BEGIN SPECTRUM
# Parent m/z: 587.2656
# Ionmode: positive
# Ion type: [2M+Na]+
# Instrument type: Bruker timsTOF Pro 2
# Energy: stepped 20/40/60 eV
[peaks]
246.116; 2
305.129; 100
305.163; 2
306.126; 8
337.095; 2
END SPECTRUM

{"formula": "C17H18N2O2"}
